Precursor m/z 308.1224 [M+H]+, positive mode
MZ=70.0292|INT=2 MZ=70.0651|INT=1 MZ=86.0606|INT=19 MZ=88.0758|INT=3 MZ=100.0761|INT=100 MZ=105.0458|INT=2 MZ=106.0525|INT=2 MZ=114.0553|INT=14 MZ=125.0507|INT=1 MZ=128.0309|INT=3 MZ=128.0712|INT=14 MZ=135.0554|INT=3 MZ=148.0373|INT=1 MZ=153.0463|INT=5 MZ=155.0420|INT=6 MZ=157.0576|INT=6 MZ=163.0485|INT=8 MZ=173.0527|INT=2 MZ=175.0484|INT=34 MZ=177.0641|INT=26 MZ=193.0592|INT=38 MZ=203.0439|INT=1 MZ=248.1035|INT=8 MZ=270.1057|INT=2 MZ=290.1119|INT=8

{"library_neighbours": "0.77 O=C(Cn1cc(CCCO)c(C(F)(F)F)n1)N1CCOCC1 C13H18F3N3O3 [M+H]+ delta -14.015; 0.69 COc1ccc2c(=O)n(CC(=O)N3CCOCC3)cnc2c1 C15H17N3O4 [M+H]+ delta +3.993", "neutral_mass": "307.1144", "formula": "C12H16F3N3O3", "neutral_losses": "H2O (water) to 290.1119", "smiles": "O=C(Cn1cc(CCO)c(C(F)(F)F)n1)N1CCOCC1", "instrument": "Bruker timsTOF Pro 2", "collision_energy": "40 eV", "ccs": "166.0"}
